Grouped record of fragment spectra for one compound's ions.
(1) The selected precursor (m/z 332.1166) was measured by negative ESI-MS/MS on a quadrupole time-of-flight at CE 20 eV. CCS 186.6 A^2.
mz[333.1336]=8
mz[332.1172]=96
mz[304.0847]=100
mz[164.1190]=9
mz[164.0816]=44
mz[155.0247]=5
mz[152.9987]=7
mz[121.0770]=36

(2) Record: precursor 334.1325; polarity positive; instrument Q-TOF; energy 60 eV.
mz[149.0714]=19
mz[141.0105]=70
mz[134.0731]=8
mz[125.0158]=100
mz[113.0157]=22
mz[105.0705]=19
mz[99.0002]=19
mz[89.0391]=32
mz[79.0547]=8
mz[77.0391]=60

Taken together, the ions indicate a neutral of 333.1239 from 332.1166 as [M-H]-; 333.1252 from 334.1325 as [M+H]+.
Formula: C17H20ClN3O2
Fragments: from the [M-H]- precursor, 304.0847 C15H15ClN3O2-; 164.0816 C8H10N3O-; 121.0770 C7H9N2-
Smiles: c1(Cl)ccc(CNC(=O)c2cc(C3CC3)n(C)n2)c(OCC)c1
